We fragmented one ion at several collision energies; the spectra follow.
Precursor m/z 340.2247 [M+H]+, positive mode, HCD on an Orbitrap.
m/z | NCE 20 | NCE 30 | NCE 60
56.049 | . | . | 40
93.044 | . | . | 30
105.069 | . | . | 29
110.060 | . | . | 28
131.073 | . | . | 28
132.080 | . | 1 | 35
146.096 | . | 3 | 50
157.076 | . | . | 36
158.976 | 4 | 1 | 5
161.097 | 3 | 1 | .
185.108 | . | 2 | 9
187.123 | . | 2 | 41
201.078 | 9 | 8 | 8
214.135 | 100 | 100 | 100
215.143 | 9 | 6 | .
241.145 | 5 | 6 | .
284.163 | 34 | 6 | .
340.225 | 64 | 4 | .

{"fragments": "284.163 C14H18N7+, 214.135 C13H16N3+, 187.123 C12H15N2+, 105.069 C8H9+, 93.044 C5H5N2+", "formula": "C18H25N7", "smiles": "Cc1ccc(C)c(-n2ncc(NCc3nnnn3C(C)(C)C)c2C)c1"}
